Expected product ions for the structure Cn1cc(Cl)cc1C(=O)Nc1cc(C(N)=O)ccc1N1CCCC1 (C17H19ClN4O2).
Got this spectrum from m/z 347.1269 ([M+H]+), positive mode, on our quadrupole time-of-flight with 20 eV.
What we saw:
347.128 (999), 329.117 (38), 232.109 (595), 204.114 (24), 190.062 (33), 189.103 (132), 142.006 (672)
